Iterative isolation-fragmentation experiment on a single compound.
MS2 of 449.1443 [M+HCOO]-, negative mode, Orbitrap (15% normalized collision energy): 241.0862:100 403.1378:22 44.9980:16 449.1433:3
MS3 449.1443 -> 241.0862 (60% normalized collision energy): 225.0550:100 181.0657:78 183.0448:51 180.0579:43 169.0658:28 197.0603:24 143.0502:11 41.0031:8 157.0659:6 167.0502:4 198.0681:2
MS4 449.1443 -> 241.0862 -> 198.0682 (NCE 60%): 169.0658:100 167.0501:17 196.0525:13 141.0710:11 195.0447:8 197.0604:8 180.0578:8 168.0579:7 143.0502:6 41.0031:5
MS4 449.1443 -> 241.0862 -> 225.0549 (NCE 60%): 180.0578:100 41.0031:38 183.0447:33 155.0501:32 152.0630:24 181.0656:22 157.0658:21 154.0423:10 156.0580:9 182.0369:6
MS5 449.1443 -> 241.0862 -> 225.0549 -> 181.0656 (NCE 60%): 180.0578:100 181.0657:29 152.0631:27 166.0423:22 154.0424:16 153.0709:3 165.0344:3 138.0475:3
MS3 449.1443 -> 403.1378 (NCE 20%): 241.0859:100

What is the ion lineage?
C22H25O10- -(C7H12O7)-> C15H13O3- -(C2H3O)-> C13H10O2-
C22H25O10- -(C7H12O7)-> C15H13O3- -(CH4)-> C14H9O3- -(CO2)-> C13H9O-
C22H25O10- -(CH2O2)-> C21H23O8-
{"formula": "C21H24O8", "class": "Stilbene glycosides", "np_class": "Shikimates and Phenylpropanoids > Stilbenoids > Monomeric stilbenes", "smiles": "COc1cc(O)cc(C=Cc2ccc(OC3OC(CO)C(O)C(O)C3O)cc2)c1", "name": "Pinostilbenoside", "main_genus": "Pinus"}
